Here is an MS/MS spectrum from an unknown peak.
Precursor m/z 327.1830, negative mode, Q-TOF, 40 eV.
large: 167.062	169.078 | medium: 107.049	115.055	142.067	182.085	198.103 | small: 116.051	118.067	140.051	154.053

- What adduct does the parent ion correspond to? [M-H]-
- Which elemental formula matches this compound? C18H24N4O2
- Elucidated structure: CCC(COC)NC(=O)N1CCc2[nH]cnc2C1c1ccccc1
